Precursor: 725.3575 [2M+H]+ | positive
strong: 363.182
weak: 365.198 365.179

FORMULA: C21H22N4O2
FRAGMENTS: 363.182 C21H23N4O2+
INSTRUMENT: Bruker timsTOF Pro 2
COLLISION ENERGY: 20 eV
CCS: 271.8
